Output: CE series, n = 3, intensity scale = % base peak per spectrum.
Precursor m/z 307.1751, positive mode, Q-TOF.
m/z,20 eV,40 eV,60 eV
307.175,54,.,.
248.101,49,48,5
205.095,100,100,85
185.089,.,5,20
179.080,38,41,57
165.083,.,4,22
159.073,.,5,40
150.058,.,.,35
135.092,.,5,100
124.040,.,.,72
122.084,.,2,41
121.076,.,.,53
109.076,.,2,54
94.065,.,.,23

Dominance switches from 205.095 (C9H12F3N2+) to 135.092 (C8H11N2+) across the collision energy range.
1. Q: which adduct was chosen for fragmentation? [M+H]+
2. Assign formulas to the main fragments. 248.101 C10H13F3N3O+; 205.095 C9H12F3N2+; 179.080 C7H10F3N2+; 165.083 C9H10FN2+; 135.092 C8H11N2+; 122.084 C7H10N2+; 121.076 C7H9N2+; 109.076 C6H9N2+
3. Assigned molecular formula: C13H21F3N4O
4. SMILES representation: c1(C)nn(CC(F)(F)F)c(C)c1C(C)NC(=O)N(C)CC
